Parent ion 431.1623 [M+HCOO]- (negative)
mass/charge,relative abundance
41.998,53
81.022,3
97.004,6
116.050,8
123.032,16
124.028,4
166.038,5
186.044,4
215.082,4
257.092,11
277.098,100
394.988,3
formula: C21H23FN2O4
fragments: 277.098 C17H13N2O2-; 257.092 C14H13N2O3-; 123.032 C6H5NO2-; 116.050 C8H6N-; 41.998 CNO-
diagnostic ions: 41.998 = cyanate
groups: amide; ketone; carbamate; benzene ring
smiles: CC(NC(=O)C(Cc1ccccc1)NC(=O)OCc1ccccc1)C(=O)CF
instrument: Orbitrap ID-X, MSn scans merged into one pseudo-MS2
collision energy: merged NCE 15/20/40/60
